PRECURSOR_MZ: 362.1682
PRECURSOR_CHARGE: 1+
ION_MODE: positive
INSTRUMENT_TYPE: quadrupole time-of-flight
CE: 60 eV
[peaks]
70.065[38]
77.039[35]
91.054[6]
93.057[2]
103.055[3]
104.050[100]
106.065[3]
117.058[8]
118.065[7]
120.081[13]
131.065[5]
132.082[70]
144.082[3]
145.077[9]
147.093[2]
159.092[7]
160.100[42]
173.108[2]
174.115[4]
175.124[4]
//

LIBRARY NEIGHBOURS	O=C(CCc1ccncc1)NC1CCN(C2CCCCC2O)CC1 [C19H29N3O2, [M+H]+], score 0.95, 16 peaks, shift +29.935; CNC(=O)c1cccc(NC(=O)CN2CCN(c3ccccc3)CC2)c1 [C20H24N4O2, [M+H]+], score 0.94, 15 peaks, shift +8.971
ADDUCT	[M+H]+
CANDIDATE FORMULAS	C14H27N5O2S2 (+0.8 ppm), C19H21F2N3O2 (+2.0 ppm), C10H27N5O7S (-6.1 ppm), C9H25ClFN9OS (+9.4 ppm); 66 CHNOPSFCl formulas within 10 ppm
FORMULA	C19H21F2N3O2
FRAGMENTS	174.115 C11H14N2+; 120.081 C8H10N+; 118.065 C8H8N+; 117.058 C8H7N+; 104.050 C7H6N+; 91.054 C7H7+; 77.039 C6H5+; 70.065 C4H8N+
GROUPS	amide, tertiary amine, aniline nitrogen, benzene ring, piperazine
SMILES	O=C(CN1CCN(c2ccccc2)CC1)Nc1ccccc1OC(F)F
